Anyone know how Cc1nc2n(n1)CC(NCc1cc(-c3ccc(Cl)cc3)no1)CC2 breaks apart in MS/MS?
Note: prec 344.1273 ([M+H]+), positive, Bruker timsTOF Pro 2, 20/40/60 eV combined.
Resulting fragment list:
68.0495 4
82.0649 7
110.0715 10
110.9998 5
126.0917 9
134.0716 4
136.0873 57
138.0109 21
164.0264 19
165.1138 8
169.0975 6
192.0213 25
344.1278 100
